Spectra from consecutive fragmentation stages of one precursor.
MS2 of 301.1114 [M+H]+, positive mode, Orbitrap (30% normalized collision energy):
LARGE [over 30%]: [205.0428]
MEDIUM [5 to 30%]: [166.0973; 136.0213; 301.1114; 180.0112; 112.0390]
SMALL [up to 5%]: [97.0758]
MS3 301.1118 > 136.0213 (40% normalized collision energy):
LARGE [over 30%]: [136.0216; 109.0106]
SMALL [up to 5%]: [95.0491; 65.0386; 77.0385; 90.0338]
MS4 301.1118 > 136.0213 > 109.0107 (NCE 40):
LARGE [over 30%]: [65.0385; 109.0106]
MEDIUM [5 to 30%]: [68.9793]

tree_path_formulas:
C15H17N4OS+ -(C8H11N3O)-> C7H6NS+ -(CHN)-> C6H5S+
- Molecular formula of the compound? C15H16N4OS
- Proposed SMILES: s1c(C(=O)NCCn2nc(C)cc2C)nc2ccccc12
